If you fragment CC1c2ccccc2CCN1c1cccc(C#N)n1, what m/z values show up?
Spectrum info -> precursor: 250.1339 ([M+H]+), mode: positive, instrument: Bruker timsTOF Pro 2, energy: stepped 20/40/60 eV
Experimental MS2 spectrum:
250.1344 100.0 <C16H16N3+>, 221.1032 4.7, 220.0866 3.6 <C14H10N3+>, 144.0562 14.3 <C8H6N3+>, 132.0565 54.1 <C7H6N3+>, 131.0864 57.9 <C10H11+>, 129.0703 10.5 <C10H9+>, 128.0627 5.5 <C10H8+>, 120.0561 3.1 <C6H6N3+>, 119.0859 3.1 <C9H11+>, 116.0623 17.3 <C9H8+>, 115.0548 14.2 <C9H7+>, 105.0706 17.5 <C8H9+>, 105.0454 8.3 <C6H5N2+>, 103.0296 40.9 <C6H3N2+>, 92.0373 3.2 <C5H4N2+>, 91.0548 57.9 <C7H7+>, 78.0342 2.7 <C5H4N+>, 77.0386 5.8 <C6H5+>, 76.0184 8.5 <C5H2N+>
CCS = 160.5
